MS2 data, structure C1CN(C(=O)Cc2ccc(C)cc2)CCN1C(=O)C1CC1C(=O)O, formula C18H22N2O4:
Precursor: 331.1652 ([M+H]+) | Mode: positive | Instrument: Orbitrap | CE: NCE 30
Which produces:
313.1552	25
219.1494	4
202.1229	14
199.1080	100
181.0975	78
156.0657	12
138.0551	11
113.0235	6
105.0699	95
87.0917	22
